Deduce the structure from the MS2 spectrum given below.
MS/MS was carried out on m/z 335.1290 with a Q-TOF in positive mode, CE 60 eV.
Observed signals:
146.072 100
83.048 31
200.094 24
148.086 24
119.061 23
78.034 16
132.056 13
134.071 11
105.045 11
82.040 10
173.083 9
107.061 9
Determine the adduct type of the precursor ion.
[M+H]+
What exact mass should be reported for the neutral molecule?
334.1212
What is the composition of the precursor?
C14H19N6O2S+
Main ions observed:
148.086 C8H10N3+, 146.072 C8H8N3+, 134.071 C7H8N3+, 132.056 C7H6N3+, 107.061 C6H7N2+, 105.045 C6H5N2+, 82.040 C3H4N3+, 78.034 C5H4N+
Propose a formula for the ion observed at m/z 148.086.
C8H10N3+
Q: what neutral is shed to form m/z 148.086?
C6H9N3O2S
Which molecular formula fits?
C14H18N6O2S
What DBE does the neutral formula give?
9
Substructure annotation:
sulfonamide, pyridine, pyrazole
Any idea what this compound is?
1,3-dimethyl-N-[1-(propan-2-yl)-1H-pyrazol-5-yl]-1H-pyrazolo[3,4-b]pyridine-5-sulfonamide
2D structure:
Cc1nn(C)c2ncc(S(=O)(=O)Nc3ccnn3C(C)C)cc12
